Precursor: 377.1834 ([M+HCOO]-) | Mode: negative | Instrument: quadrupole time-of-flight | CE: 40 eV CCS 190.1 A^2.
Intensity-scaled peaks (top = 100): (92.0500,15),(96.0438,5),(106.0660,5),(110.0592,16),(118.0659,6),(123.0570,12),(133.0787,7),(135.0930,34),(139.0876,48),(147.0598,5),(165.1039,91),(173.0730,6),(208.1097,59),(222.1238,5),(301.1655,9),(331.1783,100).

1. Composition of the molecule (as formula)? C17H24N4O3
2. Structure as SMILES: Cc1noc(C)c1CCNC(=O)C1CCCOC1c1cnn(C)c1
